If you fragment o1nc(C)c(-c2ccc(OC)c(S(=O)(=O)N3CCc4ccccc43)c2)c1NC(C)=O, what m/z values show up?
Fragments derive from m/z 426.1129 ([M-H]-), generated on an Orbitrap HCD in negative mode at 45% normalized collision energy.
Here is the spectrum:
Dominant (30-100%) | 215.0815 [C12H11N2O2-], 243.0764 [C13H11N2O3-]
Intermediate (5-30%) | 123.0081, 130.0655, 131.0367, 158.0602, 173.0711 [C10H9N2O-], 204.0292, 273.0454
Minor (0-5%) | 41.9980 [CNO-], 58.0293 [C2H4NO-], 102.0341 [C7H4N-], 144.0445, 196.0066 [C8H6NO3S-], 201.0659 [C11H9N2O2-], 214.0733, 301.0401
